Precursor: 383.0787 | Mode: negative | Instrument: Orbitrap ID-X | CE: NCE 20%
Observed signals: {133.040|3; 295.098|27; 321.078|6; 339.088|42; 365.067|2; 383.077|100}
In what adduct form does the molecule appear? [M-H]-
Looking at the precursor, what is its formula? C18H12FN4O5-
Peak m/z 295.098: C16H12FN4O-
Formula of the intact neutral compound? C18H13FN4O5
Please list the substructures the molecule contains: carboxylic acid, phenol, aniline nitrogen, benzene ring, pyrimidine, aryl fluoride
Structure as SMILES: O=C(O)c1ccc(Nc2nc(Nc3ccc(O)c(C(=O)O)c3)ncc2F)cc1
